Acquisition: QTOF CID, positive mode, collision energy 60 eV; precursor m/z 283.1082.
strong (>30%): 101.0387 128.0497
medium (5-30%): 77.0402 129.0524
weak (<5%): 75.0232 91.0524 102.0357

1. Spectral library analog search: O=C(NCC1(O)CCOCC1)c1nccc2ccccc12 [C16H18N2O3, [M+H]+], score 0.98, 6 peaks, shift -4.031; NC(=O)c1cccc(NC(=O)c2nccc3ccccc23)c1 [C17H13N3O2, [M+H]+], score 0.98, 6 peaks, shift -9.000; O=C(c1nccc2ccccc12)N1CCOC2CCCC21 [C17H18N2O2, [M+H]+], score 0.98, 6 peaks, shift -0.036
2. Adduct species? [M+H-NH3]+
3. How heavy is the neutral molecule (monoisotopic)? 299.1270
4. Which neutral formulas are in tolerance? C16H17N3O3 (+1.6 ppm), C13H18FN3O4 (-2.2 ppm), C14H14FN7 (-6.7 ppm), C11H23F2N3S2 (-8.9 ppm); 32 CHNOPSFCl formulas within 10 ppm
5. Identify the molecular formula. C16H17N3O3
6. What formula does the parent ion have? C16H15N2O3+
7. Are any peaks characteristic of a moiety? 77.0402 = phenyl
8. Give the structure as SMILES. O=C(c1nccc2ccccc12)N1CC(OC)CC1C(N)=O
